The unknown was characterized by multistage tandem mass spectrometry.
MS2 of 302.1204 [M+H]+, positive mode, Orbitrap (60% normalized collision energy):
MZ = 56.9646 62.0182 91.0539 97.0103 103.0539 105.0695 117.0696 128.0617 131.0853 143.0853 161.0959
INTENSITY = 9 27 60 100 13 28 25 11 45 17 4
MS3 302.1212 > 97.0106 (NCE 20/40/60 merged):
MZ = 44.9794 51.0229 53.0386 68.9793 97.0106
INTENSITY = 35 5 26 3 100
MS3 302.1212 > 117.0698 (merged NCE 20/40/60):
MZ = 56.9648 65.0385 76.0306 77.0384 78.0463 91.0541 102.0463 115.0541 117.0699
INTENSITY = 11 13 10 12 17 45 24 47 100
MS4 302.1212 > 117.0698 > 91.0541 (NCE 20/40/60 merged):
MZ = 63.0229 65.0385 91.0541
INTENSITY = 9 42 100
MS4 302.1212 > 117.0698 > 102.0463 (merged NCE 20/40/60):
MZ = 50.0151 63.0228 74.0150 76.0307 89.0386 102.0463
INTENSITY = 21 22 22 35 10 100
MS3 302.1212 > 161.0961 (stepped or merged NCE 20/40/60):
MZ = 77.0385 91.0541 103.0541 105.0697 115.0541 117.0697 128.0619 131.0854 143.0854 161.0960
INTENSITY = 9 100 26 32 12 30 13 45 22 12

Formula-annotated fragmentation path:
C17H20NO2S+ -(C12H15NO2)-> C5H5S+
C17H20NO2S+ -(C8H11NO2S)-> C9H9+ -(C2H2)-> C7H7+
C17H20NO2S+ -(C8H11NO2S)-> C9H9+ -(CH3)-> C8H6+
C17H20NO2S+ -(C6H7NOS)-> C11H13O+
1. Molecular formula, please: C17H19NO2S
2. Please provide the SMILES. O=C(NCc1ccsc1)C1(c2ccccc2)CCOCC1
